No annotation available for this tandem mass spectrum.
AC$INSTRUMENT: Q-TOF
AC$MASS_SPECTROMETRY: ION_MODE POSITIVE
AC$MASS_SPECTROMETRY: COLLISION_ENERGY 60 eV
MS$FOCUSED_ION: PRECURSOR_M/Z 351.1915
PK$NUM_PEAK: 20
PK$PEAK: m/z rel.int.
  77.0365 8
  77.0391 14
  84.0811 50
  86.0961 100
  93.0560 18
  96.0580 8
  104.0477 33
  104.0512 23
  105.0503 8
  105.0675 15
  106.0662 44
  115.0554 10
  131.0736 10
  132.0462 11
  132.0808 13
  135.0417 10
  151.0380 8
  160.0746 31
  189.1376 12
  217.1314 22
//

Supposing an [M+Na]+ ion, M works out to 351.1915 - 22.9892 = 328.2023 Da.
Even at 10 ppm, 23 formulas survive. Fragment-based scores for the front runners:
C15H29N4O2P -1.6 ppm, 94%
C17H24N6O +3.4 ppm, 98%
C14H28N6OS -6.9 ppm, 94%
Of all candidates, C17H24N6O explains the product ions best (+3.4 ppm, RDBE 9).
Identify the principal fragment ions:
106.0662 C7H8N+, loss of C10H16N5NaO
104.0512 C7H6N+, loss of C10H18N5NaO
104.0477 C5H7NNa+, loss of C12H17N5O
93.0560 C4H8NNa+, loss of C13H16N5O
86.0961 C5H12N+, loss of C12H12N5NaO
84.0811 C5H10N+, loss of C12H14N5NaO
77.0391 C6H5+, loss of C11H19N6NaO; phenyl
Cleavage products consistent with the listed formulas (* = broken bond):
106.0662 *CN(*)c1ccccc1
104.0512 *CN(*)c1ccccc1
77.0391 *c1ccccc1
Correct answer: CCCn1nnnc1CN(CC)C1CCN(c2ccccc2)C1=O with formula C17H24N6O
